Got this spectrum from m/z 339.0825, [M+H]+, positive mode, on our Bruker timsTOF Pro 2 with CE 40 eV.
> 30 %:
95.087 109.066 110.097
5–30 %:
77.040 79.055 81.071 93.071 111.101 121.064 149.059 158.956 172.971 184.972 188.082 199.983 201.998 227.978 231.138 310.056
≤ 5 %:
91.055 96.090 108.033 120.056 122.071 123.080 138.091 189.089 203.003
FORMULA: C14H19BrN4O
GROUPS: amide, secondary amine, pyrazole, aryl bromide
SMILES: C(=O)(C1NCC12CCCC2)N1CCn2ncc(Br)c2C1
